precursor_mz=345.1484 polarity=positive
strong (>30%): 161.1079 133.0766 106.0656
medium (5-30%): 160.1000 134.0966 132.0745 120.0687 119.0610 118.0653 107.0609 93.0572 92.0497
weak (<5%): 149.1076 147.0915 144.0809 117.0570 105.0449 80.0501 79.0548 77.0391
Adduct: [M+H]+
Candidate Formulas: C15H21F5O3 (+0.1 ppm), C18H21ClN4O (+2.1 ppm), C18H29ClS2 (+3.5 ppm), C10H25ClN6O3S (+4.0 ppm); 70 CHNOPSFCl formulas within 10 ppm
Formula: C18H21ClN4O
Precursor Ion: C18H22ClN4O+
Diagnostic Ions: 77.0391 = phenyl
Smiles: CC(=O)Nc1cc(NCc2ccc(N3CCCC3)nc2)ccc1Cl
Instrument: Bruker timsTOF Pro 2
Collision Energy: 60 eV
Ccs: 179.8
